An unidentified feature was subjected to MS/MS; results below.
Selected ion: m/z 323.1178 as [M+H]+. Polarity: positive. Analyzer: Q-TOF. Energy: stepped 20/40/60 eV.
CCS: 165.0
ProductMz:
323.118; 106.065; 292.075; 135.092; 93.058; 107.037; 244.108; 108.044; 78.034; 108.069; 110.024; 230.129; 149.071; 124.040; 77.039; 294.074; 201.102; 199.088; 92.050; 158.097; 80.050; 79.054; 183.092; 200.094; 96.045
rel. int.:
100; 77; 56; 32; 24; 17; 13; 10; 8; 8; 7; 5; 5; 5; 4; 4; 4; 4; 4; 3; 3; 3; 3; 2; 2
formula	C14H18N4O3S
smiles	CNS(=O)(=O)c1cc(C(=O)NCCc2cccnc2)n(C)c1
